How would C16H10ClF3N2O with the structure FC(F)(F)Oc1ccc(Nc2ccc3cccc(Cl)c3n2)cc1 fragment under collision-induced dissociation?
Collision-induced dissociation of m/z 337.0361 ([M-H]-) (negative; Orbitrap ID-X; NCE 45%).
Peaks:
68.9954	29	CF3-
84.9904	999	CF3O-
251.0377	22	C15H8ClN2-
267.0322	28	C15H8ClN2O-
268.0398	873
269.0273	37
271.0432	59	C15H9ClFN2-
337.0343	224
